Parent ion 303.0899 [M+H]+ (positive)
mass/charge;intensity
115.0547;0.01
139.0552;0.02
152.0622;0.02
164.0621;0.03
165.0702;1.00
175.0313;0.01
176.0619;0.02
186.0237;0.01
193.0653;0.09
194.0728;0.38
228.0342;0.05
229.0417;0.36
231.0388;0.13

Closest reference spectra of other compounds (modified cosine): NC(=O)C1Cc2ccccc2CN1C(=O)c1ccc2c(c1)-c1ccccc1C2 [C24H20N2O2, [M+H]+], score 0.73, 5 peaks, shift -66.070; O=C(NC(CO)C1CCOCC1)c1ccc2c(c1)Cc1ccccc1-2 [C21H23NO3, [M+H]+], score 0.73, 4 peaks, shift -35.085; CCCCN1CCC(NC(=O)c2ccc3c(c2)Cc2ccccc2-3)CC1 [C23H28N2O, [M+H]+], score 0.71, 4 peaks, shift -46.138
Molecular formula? C16H15ClN2O2
Sum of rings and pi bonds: 10
Q: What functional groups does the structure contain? urea; benzene ring; aryl chloride
Resolved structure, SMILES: CN1C(=O)NC2CC1(C)Oc1c2cc(Cl)c2ccccc12
Which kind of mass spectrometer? Bruker timsTOF Pro 2
Collision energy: 60 eV
Collision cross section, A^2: 168.8
